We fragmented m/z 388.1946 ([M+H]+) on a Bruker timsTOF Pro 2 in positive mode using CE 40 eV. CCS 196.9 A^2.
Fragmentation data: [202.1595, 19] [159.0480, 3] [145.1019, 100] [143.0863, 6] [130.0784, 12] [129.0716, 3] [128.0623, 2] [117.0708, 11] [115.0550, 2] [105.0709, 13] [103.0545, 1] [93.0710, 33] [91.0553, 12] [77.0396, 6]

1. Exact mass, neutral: 387.1868
2. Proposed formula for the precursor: C22H30NO3S+
3. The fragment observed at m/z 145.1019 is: C11H13+
4. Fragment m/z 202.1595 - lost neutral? C8H10O3S
5. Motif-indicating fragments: 91.0553 = benzyl/tropylium; 77.0396 = phenyl
6. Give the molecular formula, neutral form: C22H29NO3S
7. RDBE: 9
8. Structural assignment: C1CC2(CCS1(=O)=O)CC2C(=O)N(C1CC1)C1CC(c2ccccc2C)C1
